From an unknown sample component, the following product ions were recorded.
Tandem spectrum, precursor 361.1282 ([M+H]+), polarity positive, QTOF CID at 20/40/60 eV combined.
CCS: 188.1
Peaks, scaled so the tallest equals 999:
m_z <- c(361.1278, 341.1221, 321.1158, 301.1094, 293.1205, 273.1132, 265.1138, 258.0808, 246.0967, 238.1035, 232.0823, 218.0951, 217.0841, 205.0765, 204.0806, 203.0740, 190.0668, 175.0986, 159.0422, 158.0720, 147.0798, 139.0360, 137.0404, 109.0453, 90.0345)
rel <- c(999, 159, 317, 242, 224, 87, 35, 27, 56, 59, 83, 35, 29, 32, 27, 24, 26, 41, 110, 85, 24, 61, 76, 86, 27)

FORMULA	C18H15F3N4O
SMILES	c1cccc(CC(=O)Nc2cccc(-c3n[nH]c(C)n3)c2)c1C(F)(F)F
